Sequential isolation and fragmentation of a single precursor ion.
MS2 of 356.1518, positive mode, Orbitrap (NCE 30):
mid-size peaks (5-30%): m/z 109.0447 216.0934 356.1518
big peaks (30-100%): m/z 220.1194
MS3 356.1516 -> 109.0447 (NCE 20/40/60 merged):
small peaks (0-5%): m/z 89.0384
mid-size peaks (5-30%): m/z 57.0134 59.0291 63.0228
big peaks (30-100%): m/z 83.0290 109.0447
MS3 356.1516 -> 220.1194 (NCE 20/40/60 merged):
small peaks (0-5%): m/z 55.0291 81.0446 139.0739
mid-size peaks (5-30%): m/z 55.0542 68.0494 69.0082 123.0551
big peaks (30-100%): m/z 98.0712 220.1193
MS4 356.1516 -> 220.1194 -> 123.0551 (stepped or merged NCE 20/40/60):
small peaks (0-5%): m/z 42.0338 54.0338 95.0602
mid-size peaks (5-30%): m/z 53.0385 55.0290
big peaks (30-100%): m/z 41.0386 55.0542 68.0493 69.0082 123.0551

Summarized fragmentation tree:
C18H19FN5O2+ -(C11H13N5O2)-> C7H6F+
C18H19FN5O2+ -(C8H5FO)-> C10H14N5O+ -(C4H7N3)-> C6H7N2O+
Which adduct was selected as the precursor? [M+H]+. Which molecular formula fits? C18H18FN5O2. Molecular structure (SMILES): Cc1[nH]c(-n2nc(C)cc2NC(=O)Cc2ccc(F)cc2)nc(=O)c1C.
